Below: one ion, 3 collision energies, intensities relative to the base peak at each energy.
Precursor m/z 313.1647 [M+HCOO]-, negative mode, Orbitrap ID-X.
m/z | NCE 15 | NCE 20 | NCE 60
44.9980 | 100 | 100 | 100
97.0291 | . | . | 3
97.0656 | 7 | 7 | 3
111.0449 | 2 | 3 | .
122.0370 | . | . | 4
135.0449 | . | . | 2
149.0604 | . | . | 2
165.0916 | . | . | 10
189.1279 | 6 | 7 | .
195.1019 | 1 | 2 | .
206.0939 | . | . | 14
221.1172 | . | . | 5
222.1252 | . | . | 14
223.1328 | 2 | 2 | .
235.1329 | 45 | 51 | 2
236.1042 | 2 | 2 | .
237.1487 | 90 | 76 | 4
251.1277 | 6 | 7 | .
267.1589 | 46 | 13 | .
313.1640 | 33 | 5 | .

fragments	267.1589 C15H23O4-, 237.1487 C14H21O3-, 235.1329 C14H19O3-, 222.1252 C13H18O3-, 206.0939 C12H14O3-, 165.0916 C10H13O2-
formula	C15H24O4
class	Carbonyl compounds
np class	Terpenoids / Sesquiterpenoids
name	Ustusol a
smiles	CC1=CC(=O)C2C(C)(C)C(O)CCC2(C)C1(O)CO
